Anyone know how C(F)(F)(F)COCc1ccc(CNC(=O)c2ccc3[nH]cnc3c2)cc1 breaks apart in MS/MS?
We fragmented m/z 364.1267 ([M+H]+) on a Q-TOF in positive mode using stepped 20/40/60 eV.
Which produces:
90.0349:3 117.0453:21 118.0530:13[C7H6N2+] 119.0606:2[C7H7N2+] 145.0407:100 264.1138:42 364.1283:45[C18H17F3N3O2+]
